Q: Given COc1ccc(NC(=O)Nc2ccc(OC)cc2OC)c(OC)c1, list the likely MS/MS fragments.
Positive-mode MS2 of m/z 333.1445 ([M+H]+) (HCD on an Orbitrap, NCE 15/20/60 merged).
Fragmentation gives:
# +++, above 30% of base peak
154.0860 [C8H12NO2+],139.0626 [C7H9NO2+]
# ++, 5-30%
122.0597 [C7H8NO+],124.0390,333.1445 [C17H21N2O5+]
# +, below 5%
123.0675 [C7H9NO+],124.0754 [C7H10NO+],95.0488 [C6H7O+]
